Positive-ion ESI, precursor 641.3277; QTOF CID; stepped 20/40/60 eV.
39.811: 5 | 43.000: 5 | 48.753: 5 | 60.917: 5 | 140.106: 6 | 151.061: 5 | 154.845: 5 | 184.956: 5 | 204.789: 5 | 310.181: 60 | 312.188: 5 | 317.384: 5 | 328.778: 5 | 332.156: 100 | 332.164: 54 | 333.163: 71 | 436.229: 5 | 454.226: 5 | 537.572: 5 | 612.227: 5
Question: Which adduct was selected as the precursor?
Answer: [2M+Na]+
Question: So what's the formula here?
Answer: C15H23N3O4
Question: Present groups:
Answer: amide; alcohol
Question: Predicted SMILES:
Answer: OC1CCCCC1CC(=O)N1CC(OCc2nnc(C)o2)C1
